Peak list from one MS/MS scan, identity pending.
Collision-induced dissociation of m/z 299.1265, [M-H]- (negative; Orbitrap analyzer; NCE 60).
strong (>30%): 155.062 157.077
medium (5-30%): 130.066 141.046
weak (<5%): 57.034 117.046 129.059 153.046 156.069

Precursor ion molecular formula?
C14H15N6O2-
Which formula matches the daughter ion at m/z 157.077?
C10H9N2-
Molecular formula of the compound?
C14H16N6O2
Annotated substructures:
ester, aniline nitrogen, pyridine
Tentative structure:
CC1=C(C(=O)OC(C)C)C(c2cccnc2)n2nnnc2N1
